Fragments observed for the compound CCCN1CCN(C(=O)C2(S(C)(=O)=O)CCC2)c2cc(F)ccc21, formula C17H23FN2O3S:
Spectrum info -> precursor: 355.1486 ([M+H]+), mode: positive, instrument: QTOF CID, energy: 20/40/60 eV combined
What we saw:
LOW (up to 5%)	71.050, 124.056 [C7H7FN+], 145.077 [C9H9N2+], 150.060 [C5H12NO2S+], 164.075 [C6H14NO2S+]
MID (5 to 30%)	137.052, 247.125 [C14H16FN2O+], 247.161 [C15H20FN2+], 276.164 [C16H21FN2O+]
HIGH (over 30%)	165.083 [C9H10FN2+], 194.122, 355.150 [C17H24FN2O3S+]
